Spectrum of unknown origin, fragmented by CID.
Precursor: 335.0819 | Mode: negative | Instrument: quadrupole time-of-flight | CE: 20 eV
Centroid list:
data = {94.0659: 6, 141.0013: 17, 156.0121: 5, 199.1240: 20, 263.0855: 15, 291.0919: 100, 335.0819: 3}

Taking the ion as [M-H]-, the neutral mass is 335.0819 + 1.0073 = 336.0892 Da.
My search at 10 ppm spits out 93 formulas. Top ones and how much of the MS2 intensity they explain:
C14H16N4O4S -0.1 ppm, 100%
C12H18FN2O6P +1.6 ppm, 100%
C9H19F2N2O7P -1.8 ppm, 100%
C11H17FN4O5S -3.5 ppm, 100%
Result: C14H16N4O4S (-0.1 ppm, RDBE 9). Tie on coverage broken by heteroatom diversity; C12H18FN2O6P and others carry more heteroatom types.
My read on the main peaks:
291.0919 C13H15N4O2S-, loss of carbon dioxide (CO2)
156.0121 C6H6NO2S-, loss of C8H9N3O2
141.0013 C6H5O2S-, loss of C8H10N4O2
Explained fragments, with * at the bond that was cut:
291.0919 *c1ccccc1S(=O)(=O)N1CCCC(n2ccnn2)C1
141.0013 *c1ccccc1S(*)(=O)=O
Solution: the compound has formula C14H16N4O4S and SMILES O=C(O)c1ccccc1S(=O)(=O)N1CCCC(n2ccnn2)C1.
